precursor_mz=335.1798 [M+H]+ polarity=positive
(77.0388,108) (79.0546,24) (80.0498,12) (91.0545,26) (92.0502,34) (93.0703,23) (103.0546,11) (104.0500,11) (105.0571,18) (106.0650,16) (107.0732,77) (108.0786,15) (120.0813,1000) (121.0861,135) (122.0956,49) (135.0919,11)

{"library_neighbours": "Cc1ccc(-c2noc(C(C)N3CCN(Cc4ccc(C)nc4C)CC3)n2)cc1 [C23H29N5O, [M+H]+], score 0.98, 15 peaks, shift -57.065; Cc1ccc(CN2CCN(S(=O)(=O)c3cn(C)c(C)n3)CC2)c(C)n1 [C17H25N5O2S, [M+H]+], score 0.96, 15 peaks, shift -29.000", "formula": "C18H26N2O2S", "precursor_ion": "C18H27N2O2S+", "fragments": "122.0956 C8H12N+; 120.0813 C8H10N+; 107.0732 C7H9N+; 92.0502 C6H6N+; 77.0388 C6H5+", "groups": "sulfonamide, pyridine", "smiles": "Cc1ccc(CN2C3CC4CCC3(CS2(=O)=O)C4(C)C)c(C)n1", "instrument": "Bruker timsTOF Pro 2", "collision_energy": "60 eV", "ccs": "177.4"}
